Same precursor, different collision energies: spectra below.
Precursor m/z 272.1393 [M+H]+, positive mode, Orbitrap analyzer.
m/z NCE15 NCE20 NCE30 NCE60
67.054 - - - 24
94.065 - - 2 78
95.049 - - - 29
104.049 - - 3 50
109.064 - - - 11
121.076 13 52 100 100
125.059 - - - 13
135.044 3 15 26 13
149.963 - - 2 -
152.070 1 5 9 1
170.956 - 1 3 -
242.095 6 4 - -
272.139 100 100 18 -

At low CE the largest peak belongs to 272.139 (C15H18N3O2+); by high CE, 121.076 (C7H9N2+) is largest.
Fragments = 135.044 C8H7O2+; 121.076 C7H9N2+; 109.064 C7H9O+; 104.049 C7H6N+; 95.049 C6H7O+; 94.065 C6H8N+; 67.054 C5H7+
Formula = C15H17N3O2
Smiles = COc1cccc(C(=O)NC2CCc3nc[nH]c3C2)c1
